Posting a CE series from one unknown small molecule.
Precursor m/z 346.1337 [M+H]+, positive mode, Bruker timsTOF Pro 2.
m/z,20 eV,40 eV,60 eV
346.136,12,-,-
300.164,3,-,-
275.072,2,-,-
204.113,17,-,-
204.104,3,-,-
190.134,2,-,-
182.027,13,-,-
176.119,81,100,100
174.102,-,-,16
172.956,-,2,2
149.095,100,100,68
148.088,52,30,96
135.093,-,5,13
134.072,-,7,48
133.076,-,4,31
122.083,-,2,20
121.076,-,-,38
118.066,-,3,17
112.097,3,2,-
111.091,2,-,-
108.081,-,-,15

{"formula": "C16H19N5O2S", "smiles": "Cc1ncc2c(n1)CN(C(C)C(=O)Nc1sccc1C(N)=O)CC2"}
